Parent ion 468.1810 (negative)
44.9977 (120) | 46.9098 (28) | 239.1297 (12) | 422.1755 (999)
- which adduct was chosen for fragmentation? [M+HCOO]-
- Candidate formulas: C23H26ClN5O (+0.5 ppm), C22H31Cl2N3O (-3.8 ppm), C24H21N7O (+4.8 ppm); 67 CHNOPSFCl formulas within 5 ppm
- Formula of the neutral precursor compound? C23H26ClN5O
- Label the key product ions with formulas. 422.1755 C23H25ClN5O-
- Annotated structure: O=C(c1ccccc1Cl)N1CCC2(CC1)Nc1cccnc1N=C2NC1CCCC1
- Known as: 1-(2-CHLOROBENZOYL)-N-CYCLOPENTYL-1'H-SPIRO[PIPERIDINE-4,2'-PYRIDO[2,3-B]PYRAZIN]-3'-AMINE
- MS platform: Orbitrap ID-X
- CE: NCE 20%
